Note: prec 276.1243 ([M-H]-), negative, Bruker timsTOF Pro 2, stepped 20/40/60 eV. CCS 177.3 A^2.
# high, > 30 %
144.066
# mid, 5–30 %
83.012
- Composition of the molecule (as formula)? C15H19NO4
- Connectivity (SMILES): Cc1ccc(CC(=O)N2CCOCC2CC(=O)O)cc1
